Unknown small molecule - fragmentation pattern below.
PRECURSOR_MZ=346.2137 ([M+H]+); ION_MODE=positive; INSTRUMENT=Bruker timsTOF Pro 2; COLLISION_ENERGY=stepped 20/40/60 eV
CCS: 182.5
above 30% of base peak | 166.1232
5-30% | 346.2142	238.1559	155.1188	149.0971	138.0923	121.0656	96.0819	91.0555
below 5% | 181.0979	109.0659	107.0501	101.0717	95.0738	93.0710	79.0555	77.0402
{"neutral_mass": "345.2052", "precursor_ion": "C19H28N3O3+", "fragments": "166.1232 C10H16NO+; 149.0971 C10H13O+; 138.0923 C8H12NO+; 121.0656 C8H9O+; 91.0555 C7H7+", "diagnostic_ions": "77.0402 = phenyl", "formula": "C19H27N3O3", "rdbe": "8", "groups": "urea; benzene ring", "smiles": "Cc1ccc(OCC(C)NC(=O)NC(C)Cc2c(C)noc2C)cc1"}
